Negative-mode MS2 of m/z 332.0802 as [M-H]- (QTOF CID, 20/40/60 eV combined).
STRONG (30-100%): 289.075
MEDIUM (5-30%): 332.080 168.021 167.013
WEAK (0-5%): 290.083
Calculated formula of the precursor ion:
C16H15ClN3O3-
Key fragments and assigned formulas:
289.075 C15H14ClN2O2-
What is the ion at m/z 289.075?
C15H14ClN2O2-
Neutral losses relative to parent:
CHNO (isocyanic acid) to 289.075
What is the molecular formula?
C16H16ClN3O3
Structural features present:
methoxy, urea, benzene ring, pyridine, aryl chloride
Common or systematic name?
3-(4-chloro-2,3-dihydro-1-benzofuran-3-yl)-1-[(4-methoxypyridin-3-yl)methyl]urea
Propose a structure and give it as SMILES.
COc1ccncc1CNC(=O)NC1COc2cccc(Cl)c21
